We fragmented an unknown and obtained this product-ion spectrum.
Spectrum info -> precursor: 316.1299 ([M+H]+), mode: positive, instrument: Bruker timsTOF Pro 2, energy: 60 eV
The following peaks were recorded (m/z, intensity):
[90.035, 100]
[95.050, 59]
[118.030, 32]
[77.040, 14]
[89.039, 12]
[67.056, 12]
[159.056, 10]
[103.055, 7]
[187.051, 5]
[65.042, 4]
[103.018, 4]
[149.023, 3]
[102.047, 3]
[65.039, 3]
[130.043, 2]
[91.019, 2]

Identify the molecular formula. C16H17N3O4
Predicted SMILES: Cc1nnc(-c2ccc(C(=O)NC3CCCC3C(=O)O)cc2)o1
